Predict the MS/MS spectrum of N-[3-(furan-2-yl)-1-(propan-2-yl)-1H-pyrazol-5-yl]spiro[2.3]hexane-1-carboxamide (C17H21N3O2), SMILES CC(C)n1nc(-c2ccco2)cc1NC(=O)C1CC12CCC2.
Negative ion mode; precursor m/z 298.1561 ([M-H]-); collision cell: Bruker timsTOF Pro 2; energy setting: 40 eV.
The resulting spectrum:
120.056   127
146.036   21
147.044   31
148.051   999
174.031   306
228.078   98
256.110   651
298.157   53
